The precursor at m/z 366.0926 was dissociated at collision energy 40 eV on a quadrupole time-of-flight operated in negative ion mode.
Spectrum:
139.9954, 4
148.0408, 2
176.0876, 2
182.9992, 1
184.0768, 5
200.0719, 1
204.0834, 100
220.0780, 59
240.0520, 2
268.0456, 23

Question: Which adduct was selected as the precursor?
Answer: [M-H]-
Question: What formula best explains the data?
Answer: C16H18FN3O4S
Question: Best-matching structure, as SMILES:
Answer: O=C1CN(S(=O)(=O)c2ccc(C(=O)N3CCC=C(F)C3)cc2)CCN1
